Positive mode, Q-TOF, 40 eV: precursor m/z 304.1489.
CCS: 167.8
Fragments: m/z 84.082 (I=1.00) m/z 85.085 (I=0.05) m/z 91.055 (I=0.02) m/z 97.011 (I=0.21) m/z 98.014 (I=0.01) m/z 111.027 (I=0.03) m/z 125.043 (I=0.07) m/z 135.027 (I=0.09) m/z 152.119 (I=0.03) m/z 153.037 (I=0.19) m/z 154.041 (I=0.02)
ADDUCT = [M+H]+
FORMULA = C16H21N3OS
SMILES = O=C(CCCc1cccs1)N1CCCC(n2cccn2)C1
